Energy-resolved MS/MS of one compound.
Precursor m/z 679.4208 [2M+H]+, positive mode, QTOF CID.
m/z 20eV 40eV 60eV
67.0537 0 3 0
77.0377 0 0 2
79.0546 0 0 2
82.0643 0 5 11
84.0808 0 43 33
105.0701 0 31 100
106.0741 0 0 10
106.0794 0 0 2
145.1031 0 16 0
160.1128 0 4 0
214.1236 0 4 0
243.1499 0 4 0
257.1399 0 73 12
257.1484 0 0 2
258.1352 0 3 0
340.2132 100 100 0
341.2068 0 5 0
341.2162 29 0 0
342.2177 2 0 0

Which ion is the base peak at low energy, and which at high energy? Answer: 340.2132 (C19H26N5O+) and 105.0701 (C8H9+), respectively.
Annotate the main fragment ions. 340.2132 C19H26N5O+; 257.1399 C14H17N4O+; 145.1031 C11H13+; 105.0701 C8H9+; 84.0808 C5H10N+; 82.0643 C5H8N+
Assigned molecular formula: C19H25N5O
Structure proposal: c1ccc(CN(C(=O)c2cn(C3CCNCC3)nn2)C2CC2)cc1C
